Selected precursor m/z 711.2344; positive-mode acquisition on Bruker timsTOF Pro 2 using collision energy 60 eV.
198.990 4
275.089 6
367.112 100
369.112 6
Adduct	[2M+Na]+
Formula	C15H24N2O3S2
